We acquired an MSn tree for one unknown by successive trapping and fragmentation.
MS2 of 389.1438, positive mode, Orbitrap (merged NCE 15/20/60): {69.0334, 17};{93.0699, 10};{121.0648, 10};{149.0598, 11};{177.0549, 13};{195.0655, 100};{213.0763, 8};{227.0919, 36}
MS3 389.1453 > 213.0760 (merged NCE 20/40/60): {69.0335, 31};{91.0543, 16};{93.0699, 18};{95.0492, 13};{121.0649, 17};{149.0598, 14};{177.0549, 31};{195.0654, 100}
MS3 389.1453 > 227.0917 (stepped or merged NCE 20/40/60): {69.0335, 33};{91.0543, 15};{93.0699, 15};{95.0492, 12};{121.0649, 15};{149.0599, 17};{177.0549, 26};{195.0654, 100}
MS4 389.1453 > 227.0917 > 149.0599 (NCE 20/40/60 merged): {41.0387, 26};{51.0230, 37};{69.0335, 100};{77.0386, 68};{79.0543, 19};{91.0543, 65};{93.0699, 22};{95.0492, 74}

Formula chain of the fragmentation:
C17H25O10+ -(C7H12O5)-> C10H13O5+
C17H25O10+ -(C6H10O5)-> C11H15O5+ -(C2H6O3)-> C9H9O2+
Q: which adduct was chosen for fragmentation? [M+H]+
Deduce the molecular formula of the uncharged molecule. C17H24O10
Chemical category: Terpene glycosides
Output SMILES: COC(=O)C1=COC(OC2OC(CO)C(O)C(O)C2O)C2C(C)CC(=O)C12
Identify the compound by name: Verbenalin
Producing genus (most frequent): Verbena
